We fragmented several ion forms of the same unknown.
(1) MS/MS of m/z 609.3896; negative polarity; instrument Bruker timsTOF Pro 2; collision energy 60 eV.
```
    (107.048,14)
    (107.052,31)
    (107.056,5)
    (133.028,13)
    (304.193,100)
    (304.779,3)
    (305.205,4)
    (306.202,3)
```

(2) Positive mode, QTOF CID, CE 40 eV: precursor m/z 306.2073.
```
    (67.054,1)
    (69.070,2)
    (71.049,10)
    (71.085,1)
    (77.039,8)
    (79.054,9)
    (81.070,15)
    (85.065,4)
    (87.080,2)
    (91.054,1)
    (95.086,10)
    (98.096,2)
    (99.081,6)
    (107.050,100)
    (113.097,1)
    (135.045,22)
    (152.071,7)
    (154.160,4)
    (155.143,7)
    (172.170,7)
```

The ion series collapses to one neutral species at 305.1984 from 609.3896 as [2M-H]-, 305.2000 from 306.2073 as [M+H]+.
Question: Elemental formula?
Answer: C18H27NO3
Question: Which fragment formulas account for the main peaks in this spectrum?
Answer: from the [M+H]+ precursor, 135.045 C8H7O2+; 107.050 C7H7O+; 95.086 C7H11+; 81.070 C6H9+; 71.049 C4H7O+
Question: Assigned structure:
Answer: CC(C)(C)C1OCCCC1CNC(=O)Cc1ccccc1O
Question: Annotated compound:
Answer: N-[(2-tert-butyloxan-3-yl)methyl]-2-(2-hydroxyphenyl)acetamide
